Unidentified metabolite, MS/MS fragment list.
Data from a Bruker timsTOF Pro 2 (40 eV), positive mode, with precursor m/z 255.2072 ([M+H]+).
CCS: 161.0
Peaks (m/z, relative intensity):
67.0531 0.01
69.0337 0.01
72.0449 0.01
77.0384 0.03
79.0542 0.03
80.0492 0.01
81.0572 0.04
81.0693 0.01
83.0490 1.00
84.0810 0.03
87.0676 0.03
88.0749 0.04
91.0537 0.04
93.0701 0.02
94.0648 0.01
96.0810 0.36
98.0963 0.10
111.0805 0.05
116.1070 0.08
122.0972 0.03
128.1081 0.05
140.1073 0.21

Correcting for [M+H]+, the parent compound comes out at 255.2072 - 1.0073 = 254.1999 Da.
Against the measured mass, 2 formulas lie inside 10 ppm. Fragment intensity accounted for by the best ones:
C14H26N2O2 +1.9 ppm, 97%
C7H23FN8O +8.0 ppm, 18%
Selected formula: C14H26N2O2 (error +1.9 ppm, RDBE 3).
Fragment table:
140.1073 C8H14NO+, loss of C6H13NO
128.1081 C7H14NO+, loss of C7H13NO
116.1070 C6H14NO+, loss of C8H13NO
111.0805 C7H11O+, loss of C7H16N2O
98.0963 C6H12N+, loss of C8H15NO2
96.0810 C6H10N+, loss of C8H17NO2
91.0537 C7H7+, loss of C7H20N2O2
83.0490 C5H7O+, loss of C9H20N2O
81.0572 C5H7N+, loss of C9H20NO2
Fragment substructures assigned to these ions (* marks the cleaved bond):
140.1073 *CNC1CC2OCCCC12
128.1081 *CC(C)(C)C(=O)NCC
116.1070 *C(C)(C)C(=O)NCC
111.0805 *C1CC2OCCCC12
What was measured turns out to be CC(C)(CNC1CC2OCCCC12)C(=O)NCC, i.e. C14H26N2O2.
